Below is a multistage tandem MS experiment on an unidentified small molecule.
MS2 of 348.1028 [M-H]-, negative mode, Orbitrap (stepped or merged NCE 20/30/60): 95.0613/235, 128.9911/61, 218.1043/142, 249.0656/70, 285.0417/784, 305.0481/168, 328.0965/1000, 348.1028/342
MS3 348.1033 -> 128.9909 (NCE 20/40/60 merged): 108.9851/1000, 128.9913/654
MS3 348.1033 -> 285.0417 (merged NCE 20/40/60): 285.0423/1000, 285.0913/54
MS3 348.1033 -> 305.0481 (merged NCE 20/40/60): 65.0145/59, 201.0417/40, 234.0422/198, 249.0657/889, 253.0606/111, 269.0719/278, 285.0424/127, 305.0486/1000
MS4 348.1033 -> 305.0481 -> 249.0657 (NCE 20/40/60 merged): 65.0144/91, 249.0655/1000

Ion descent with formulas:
C16H16ClFN5O- -(C10H13N5O)-> C6H3ClF-
C16H16ClFN5O- -(C3H8F)-> C13H8ClN5O-
C16H16ClFN5O- -(C3H7)-> C13H9ClFN5O- -(ClFH2)-> C13H7N5O-
1. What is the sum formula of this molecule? C16H17ClFN5O
2. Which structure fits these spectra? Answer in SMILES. CC(C)C(Nc1nc2c(cnn2C)c(=O)[nH]1)c1ccc(Cl)cc1F
